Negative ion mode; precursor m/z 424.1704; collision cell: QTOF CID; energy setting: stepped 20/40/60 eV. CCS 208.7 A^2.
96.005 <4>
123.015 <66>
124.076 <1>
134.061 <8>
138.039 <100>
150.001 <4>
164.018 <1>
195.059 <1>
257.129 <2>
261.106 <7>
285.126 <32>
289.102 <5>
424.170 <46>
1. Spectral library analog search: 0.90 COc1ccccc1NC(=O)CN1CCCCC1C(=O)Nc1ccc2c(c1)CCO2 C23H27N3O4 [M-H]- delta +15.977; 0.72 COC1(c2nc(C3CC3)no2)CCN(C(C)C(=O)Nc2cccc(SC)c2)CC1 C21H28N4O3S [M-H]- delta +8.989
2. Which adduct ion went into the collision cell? [M-H]-
3. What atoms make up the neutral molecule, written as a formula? C23H27N3O3S
4. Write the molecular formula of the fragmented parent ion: C23H26N3O3S-
5. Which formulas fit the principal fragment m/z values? 285.126 C16H17N2O3-; 261.106 C14H17N2OS-; 138.039 C7H8NS-; 134.061 C8H8NO-; 123.015 C6H5NS-
6. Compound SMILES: CSc1cccc(NC(=O)CN2CCCCC2C(=O)Nc2ccc3c(c2)CCO3)c1
7. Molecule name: N-(2,3-dihydro-1-benzofuran-5-yl)-1-({[3-(methylsulfanyl)phenyl]carbamoyl}methyl)piperidine-2-carboxamide
